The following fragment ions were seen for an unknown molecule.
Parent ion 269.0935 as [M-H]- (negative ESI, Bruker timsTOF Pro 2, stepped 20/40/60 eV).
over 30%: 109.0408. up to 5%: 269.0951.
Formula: C15H14N2O3
Smiles: O=C(Nc1ncccc1O)C1CCOc2ccccc21
